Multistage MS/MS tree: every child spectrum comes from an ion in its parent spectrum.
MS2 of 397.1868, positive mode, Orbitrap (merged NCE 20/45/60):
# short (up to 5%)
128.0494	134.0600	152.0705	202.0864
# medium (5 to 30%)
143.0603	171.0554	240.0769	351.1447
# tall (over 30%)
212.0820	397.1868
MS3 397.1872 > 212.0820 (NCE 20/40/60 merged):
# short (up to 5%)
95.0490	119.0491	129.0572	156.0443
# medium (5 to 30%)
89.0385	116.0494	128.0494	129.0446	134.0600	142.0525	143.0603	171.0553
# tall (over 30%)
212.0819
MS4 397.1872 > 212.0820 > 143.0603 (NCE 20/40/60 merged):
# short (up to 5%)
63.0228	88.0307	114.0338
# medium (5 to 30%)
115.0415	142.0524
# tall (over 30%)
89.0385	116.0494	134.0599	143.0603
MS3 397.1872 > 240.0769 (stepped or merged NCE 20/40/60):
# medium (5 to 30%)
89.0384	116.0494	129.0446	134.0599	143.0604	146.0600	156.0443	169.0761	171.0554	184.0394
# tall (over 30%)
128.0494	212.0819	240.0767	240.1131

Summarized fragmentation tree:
C21H25N4O4+ -(C9H15NO3)-> C12H10N3O+ -(C3H3NO)-> C9H7N2+
C21H25N4O4+ -(C8H15NO2)-> C13H10N3O2+
Ionized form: [M+H]+
What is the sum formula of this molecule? C21H24N4O4
What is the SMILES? CCOC(=O)C1CCCN(C(=O)Cn2ccc3ccc(-c4nnc(C)o4)cc32)C1
Proper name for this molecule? ETHYL 1-{2-[6-(5-METHYL-1,3,4-OXADIAZOL-2-YL)-1H-INDOL-1-YL]ACETYL}PIPERIDINE-3-CARBOXYLATE
